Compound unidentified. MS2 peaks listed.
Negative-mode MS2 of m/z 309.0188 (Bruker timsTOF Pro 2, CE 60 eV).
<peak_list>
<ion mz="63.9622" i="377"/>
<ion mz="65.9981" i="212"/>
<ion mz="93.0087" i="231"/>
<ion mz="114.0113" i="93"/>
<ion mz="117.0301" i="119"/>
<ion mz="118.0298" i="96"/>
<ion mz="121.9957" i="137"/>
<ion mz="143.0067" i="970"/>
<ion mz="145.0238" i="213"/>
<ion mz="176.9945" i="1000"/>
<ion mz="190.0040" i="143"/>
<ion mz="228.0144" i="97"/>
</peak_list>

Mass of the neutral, [M-H]- basis: 309.0188 + 1.0073 = 310.0261 Da
My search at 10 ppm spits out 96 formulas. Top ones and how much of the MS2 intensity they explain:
C8H6F4N6OS +0.3 ppm, 90%
C10H12F2N2O3S2 +1.1 ppm, 100%
C10H10ClF3N4S -1.9 ppm, 90%
C11H8FN4O4P -2.1 ppm, 90%
C12H8ClFN4O3 -2.6 ppm, 87%
The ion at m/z 63.9622 discriminates the candidates: C10H12F2N2O3S2 gives O2S-, while C8H6F4N6OS offers no subformula.
Note: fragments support C10H12F2N2O3S2 best. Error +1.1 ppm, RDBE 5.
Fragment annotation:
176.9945 C5H3F2N2OS-, loss of C5H8O2S
145.0238 C5H6FN2S-, loss of C5H5FO3S
143.0067 C5HF2N2O-, loss of C5H10O2S2
93.0087 C4HN2O-, loss of C6H10F2O2S2
63.9622 O2S-, loss of C10H11F2N2OS
Cleaved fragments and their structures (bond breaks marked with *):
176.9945 *Sc1nc(O)cc(C(F)F)n1
143.0067 *c1nc(O)cc(C(F)F)n1
93.0087 *c1cc(O)nc(*)n1
Result: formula C10H12F2N2O3S2, SMILES O=S1(=O)CC(CCSc2nc(O)cc(C(F)F)n2)C1
